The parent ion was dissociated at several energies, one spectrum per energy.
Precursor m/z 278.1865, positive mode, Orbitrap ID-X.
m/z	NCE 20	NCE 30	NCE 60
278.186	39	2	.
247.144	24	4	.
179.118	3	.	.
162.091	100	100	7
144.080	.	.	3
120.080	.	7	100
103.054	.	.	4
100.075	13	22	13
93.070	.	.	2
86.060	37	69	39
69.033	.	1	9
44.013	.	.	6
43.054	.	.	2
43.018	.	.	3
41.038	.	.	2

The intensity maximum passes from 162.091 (C10H12NO+) at low energy to 120.080 (C8H10N+) at high energy.
Precursor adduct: [M+H]+. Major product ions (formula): 247.144 C14H19N2O2+, 162.091 C10H12NO+, 120.080 C8H10N+, 100.075 C5H10NO+, 86.060 C4H8NO+. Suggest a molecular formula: C15H23N3O2. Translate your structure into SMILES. CNCCCC(=O)NC(C)c1cccc(NC(C)=O)c1.
